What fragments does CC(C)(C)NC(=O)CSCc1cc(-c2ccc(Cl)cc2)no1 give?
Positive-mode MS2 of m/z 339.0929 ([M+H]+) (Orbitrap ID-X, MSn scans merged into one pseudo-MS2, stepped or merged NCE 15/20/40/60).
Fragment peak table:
58.9950 (10, C2H3S+), 75.0229 (4, C6H3+), 103.0542 (5), 104.0164 (6, C3H6NOS+), 129.0101 (8), 130.0651 (14, C9H8N+), 136.0074 (9), 137.0153 (4), 138.0105 (10), 138.9945 (4), 139.0057 (9), 164.0262 (39, C9H7ClN+), 175.0451 (15, C10H9NS+), 192.0211 (6, C10H7ClNO+), 193.0290 (44), 195.9983 (19, C9H7ClNS+), 223.9933 (10, C10H7ClNOS+), 238.0089 (24, C11H9ClNOS+), 266.0037 (62, C12H9ClNO2S+), 283.0303 (100, C12H12ClN2O2S+)
